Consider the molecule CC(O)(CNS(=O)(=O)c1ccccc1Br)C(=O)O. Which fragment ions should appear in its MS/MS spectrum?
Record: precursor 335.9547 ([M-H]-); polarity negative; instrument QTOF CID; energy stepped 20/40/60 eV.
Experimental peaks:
233.9228	999	C6H5BrNO2S-
335.9543	369	C10H11BrNO5S-
78.9179	264	Br-
77.9645	94	NO2S-
Ion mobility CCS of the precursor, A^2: 159.7
